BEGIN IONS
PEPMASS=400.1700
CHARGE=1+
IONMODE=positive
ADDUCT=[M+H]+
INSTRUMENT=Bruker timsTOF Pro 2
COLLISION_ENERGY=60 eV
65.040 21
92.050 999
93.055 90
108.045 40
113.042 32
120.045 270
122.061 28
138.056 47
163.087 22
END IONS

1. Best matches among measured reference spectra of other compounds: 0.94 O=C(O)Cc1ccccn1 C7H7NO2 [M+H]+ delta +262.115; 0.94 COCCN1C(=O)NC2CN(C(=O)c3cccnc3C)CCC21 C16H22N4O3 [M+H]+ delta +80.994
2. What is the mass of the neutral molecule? 399.1617
3. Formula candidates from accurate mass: C21H25N3O3S (+2.7 ppm), C12H25N5O10 (+6.5 ppm), C21H28ClF2NS (+7.1 ppm), C9H22F5N9OS (+9.8 ppm); 109 CHNOPSFCl formulas within 10 ppm
4. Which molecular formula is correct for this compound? C21H25N3O3S
5. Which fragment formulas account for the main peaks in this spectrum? 138.056 C7H8NO2+; 120.045 C7H6NO+; 92.050 C6H6N+
6. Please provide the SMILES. Cc1ccc(C(=O)N2CCOC3(CCS(=O)(=Nc4ccccc4)CC3)C2)cn1
